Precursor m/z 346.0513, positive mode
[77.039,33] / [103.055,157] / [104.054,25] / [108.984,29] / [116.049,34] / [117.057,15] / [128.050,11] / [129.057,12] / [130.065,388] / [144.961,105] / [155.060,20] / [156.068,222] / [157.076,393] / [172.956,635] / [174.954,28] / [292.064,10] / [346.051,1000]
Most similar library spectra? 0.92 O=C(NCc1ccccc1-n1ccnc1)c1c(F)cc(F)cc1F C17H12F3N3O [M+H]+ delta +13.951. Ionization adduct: [M+H]+. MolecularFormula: C17H13Cl2N3O. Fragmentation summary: 172.956 C7H3Cl2O+, 157.076 C10H9N2+, 156.068 C10H8N2+, 144.961 C6H3Cl2+, 116.049 C8H6N+, 77.039 C6H5+. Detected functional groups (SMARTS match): amide; benzene ring; imidazole; aryl chloride. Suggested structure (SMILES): O=C(NCc1ccccc1-n1ccnc1)c1c(Cl)cccc1Cl. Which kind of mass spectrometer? Bruker timsTOF Pro 2. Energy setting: 20/40/60 eV combined. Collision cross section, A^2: 175.3.
